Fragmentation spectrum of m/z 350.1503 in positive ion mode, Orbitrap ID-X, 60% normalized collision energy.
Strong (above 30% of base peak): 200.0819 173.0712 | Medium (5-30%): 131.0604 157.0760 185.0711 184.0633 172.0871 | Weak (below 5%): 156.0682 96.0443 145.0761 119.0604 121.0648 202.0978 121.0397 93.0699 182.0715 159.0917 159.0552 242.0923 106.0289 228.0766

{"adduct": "[M+H]+", "neutral_mass": "349.1426", "precursor_ion": "C20H20N3O3+", "formula": "C20H19N3O3", "groups": "amide, benzene ring, pyridine, pyrimidine", "smiles": "c12nc3ccccn3c(=O)c1CN(C(=O)C(C)Oc1ccccc1)CC2"}
